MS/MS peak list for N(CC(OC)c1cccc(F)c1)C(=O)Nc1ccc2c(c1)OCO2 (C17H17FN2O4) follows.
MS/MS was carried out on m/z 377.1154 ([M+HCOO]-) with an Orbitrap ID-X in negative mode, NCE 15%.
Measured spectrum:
intense (> 30 %): 44.998,331.109
moderate (5–30 %): 41.998,136.040,136.056,179.045
faint (≤ 5 %): 299.083,377.114
